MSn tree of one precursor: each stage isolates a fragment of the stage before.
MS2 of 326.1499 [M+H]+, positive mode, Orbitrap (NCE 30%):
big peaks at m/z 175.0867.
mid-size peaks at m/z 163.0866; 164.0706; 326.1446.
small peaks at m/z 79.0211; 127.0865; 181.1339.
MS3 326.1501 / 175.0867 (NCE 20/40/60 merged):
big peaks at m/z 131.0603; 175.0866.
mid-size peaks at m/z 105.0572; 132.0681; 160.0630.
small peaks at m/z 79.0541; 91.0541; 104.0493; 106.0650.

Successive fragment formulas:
C18H20N3O3+, minus C8H9NO2 gives C10H11N2O+
Q: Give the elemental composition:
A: C18H19N3O3
Q: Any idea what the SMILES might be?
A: Cc1ccc(C(=O)O)cc1NCc1ccc2c(c1)n(C)c(=O)n2C
